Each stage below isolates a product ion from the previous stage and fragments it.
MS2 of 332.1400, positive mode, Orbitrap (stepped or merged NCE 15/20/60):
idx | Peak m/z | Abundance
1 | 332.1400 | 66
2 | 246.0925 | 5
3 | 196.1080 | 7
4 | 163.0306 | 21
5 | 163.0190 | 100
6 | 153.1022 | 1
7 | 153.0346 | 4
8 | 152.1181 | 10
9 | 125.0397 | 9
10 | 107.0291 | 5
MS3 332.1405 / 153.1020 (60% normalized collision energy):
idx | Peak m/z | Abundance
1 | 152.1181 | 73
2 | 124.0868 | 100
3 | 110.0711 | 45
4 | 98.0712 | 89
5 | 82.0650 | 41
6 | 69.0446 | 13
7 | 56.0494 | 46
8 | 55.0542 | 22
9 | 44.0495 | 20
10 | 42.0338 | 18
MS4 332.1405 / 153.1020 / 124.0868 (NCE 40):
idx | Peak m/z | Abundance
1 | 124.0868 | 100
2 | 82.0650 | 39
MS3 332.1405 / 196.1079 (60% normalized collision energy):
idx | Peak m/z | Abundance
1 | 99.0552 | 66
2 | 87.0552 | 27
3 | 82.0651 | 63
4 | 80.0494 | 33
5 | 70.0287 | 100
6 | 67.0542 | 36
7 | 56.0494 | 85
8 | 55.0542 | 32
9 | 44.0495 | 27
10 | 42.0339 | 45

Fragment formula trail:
C17H19FN3O3+, minus C9H6FNO2 gives C8H13N2O+
C17H19FN3O3+, minus C8H5FO gives C9H14N3O2+
- How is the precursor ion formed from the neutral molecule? [M+H]+
- Neutral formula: C17H18FN3O3
- Structure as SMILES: C1CC(N2CCNC2=O)CN(C(=O)c2ccc(F)c3occc23)C1
